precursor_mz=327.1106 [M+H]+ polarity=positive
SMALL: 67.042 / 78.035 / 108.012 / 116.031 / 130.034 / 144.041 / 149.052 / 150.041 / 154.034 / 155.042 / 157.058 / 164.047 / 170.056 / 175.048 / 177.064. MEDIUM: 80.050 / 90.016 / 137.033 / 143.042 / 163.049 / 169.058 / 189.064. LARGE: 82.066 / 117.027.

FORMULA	C11H17F3N4O2S
FRAGMENTS	189.064 C8H8F3N2+, 163.049 C6H6F3N2+, 137.033 C4H4F3N2+, 82.066 C5H8N+, 67.042 C4H5N+
SMILES	C1CC(c2nc(C(F)(F)F)c[nH]2)CCN1S(=O)(=O)N(C)C
NAME	N,N-dimethyl-4-[4-(trifluoromethyl)-1H-imidazol-2-yl]piperidine-1-sulfonamide
INSTRUMENT	Bruker timsTOF Pro 2
COLLISION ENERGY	60 eV
